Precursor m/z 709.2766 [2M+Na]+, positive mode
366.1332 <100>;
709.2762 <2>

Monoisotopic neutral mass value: 343.1433. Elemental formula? C20H17N5O. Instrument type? Bruker timsTOF Pro 2. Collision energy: 20/40/60 eV combined. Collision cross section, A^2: 258.0.
